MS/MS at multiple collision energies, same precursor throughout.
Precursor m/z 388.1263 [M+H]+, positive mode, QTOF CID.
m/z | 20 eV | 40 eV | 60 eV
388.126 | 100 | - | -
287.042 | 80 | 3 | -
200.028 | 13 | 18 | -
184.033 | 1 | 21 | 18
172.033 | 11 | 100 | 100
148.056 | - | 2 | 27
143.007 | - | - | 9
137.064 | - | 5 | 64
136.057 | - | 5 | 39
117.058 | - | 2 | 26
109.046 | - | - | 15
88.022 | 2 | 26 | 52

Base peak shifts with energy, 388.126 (C17H24ClFN3O2S+) first, then 172.033 (C8H8ClFN+) at the top of the ramp.
{"fragments": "287.042 C12H13ClFN2OS+, 172.033 C8H8ClFN+, 148.056 C9H7FN+, 136.057 C8H7FN+, 109.046 C7H6F+, 88.022 C3H6NS+", "formula": "C17H23ClFN3O2S", "smiles": "CC1CN(C(CNC(=O)C2CSCN2)c2c(F)cccc2Cl)CCO1"}
